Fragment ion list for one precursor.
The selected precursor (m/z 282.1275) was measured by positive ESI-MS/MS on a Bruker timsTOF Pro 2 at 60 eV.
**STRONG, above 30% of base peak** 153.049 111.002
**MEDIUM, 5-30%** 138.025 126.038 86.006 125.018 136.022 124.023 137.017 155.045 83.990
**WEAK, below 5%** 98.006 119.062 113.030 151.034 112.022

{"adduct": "[M+H]+", "formula": "C13H19N3O2S", "smiles": "O=C(NC1CCOCC1)C1CCCN1c1nccs1"}
